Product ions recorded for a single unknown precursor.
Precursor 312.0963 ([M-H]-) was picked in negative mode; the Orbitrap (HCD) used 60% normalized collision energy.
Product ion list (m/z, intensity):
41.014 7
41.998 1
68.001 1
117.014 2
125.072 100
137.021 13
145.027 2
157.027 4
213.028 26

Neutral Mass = 313.1038
Formula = C14H14F3N3O2
Groups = amide, benzene ring, trifluoromethyl
Smiles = CCCCC(=O)Nc1nnc(-c2ccc(C(F)(F)F)cc2)o1
